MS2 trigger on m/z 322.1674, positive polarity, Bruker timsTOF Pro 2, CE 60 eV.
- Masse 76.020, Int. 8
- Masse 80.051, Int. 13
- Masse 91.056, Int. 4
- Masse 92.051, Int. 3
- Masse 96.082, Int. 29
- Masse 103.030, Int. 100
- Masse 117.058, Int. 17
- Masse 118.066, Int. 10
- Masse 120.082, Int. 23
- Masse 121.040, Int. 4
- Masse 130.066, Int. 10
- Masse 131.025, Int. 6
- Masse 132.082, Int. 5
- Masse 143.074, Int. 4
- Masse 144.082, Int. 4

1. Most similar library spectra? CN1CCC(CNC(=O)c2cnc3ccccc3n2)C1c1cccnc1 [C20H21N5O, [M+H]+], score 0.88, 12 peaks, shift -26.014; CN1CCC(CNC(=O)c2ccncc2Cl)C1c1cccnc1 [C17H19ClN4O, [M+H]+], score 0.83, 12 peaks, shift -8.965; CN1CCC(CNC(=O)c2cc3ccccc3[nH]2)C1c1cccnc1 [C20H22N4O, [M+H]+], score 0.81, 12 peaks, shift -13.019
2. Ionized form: [M+H]+
3. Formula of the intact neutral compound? C18H19N5O
4. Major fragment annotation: 120.082 C8H10N+, 117.058 C8H7N+, 103.030 C6H3N2+, 96.082 C6H10N+, 80.051 C5H6N+
5. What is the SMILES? CN1CCC(CNC(=O)c2ccc(C#N)cn2)C1c1cccnc1
